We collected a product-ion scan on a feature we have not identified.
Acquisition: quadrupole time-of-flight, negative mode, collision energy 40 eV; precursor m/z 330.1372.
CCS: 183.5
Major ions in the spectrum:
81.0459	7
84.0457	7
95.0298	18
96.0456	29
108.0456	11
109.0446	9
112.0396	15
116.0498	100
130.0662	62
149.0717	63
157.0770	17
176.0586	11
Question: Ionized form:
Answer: [M-H]-
Question: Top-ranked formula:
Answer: C16H18FN5O2
Question: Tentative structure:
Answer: Cc1c(NC(=O)C2(C)CNC(=O)C2)nnn1Cc1ccccc1F
